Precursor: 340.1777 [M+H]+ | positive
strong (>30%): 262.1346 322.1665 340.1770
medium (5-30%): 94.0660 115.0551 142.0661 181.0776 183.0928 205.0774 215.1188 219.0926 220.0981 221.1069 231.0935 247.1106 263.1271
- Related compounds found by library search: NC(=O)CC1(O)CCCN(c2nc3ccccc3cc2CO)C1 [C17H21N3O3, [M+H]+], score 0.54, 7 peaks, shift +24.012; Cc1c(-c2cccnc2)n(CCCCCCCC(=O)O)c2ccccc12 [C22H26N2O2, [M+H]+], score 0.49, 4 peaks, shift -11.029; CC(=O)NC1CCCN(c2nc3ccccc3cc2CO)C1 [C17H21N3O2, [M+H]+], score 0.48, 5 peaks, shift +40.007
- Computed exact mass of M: 339.1695
- What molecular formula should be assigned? C18H21N5O2
- Structure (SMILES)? COC1CN(c2nc3ccccc3cc2CO)CC1c1cn(C)nn1
- Which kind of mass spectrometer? Bruker timsTOF Pro 2
- CE: 20/40/60 eV combined
- CCS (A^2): 178.6
